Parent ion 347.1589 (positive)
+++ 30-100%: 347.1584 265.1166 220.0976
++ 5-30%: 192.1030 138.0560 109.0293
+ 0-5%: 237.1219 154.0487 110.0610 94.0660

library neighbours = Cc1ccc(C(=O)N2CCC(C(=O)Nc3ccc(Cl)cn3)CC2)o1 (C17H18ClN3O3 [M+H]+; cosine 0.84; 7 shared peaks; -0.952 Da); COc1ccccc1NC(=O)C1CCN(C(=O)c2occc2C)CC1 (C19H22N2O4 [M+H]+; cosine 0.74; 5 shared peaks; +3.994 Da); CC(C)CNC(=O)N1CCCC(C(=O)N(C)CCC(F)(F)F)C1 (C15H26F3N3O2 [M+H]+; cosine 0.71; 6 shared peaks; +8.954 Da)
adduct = [M+H]+
candidate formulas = C16H21F3N2O3 (+3.5 ppm), C19H26N2S2 (-6.1 ppm), C11H19F5N6O (-7.0 ppm); 65 CHNOPSFCl formulas within 10 ppm
formula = C16H21F3N2O3
precursor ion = C16H22F3N2O3+
fragments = 265.1166 C11H16F3N2O2+, 237.1219 C10H16F3N2O+, 220.0976 C12H14NO3+
smiles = CCN(CC(F)(F)F)C(=O)C1CCCN(C(=O)c2ccc(C)o2)C1
name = N-ethyl-1-(5-methylfuran-2-carbonyl)-N-(2,2,2-trifluoroethyl)piperidine-3-carboxamide
instrument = Bruker timsTOF Pro 2
collision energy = 20 eV
ccs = 174.8
